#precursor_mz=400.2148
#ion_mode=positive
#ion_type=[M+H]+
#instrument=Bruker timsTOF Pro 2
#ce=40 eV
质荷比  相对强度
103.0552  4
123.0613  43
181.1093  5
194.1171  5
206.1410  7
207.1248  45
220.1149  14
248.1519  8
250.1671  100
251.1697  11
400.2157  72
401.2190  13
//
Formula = C21H26FN5O2
Groups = amide, aniline nitrogen, benzene ring, piperazine, morpholine, pyrimidine, aryl fluoride
Smiles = CC(C(=O)N1CCN(c2cc(N3CCOCC3)ncn2)CC1)c1ccccc1F
